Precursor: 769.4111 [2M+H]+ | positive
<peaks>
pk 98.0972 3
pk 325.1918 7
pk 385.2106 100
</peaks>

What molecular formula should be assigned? C20H27F3N2O2
Predicted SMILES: N(CC1(c2cccc(C(F)(F)F)c2)CCCC1)C(=O)NC1CCC(O)CC1
MS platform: Bruker timsTOF Pro 2
CE: 40 eV
Collision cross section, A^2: 274.6
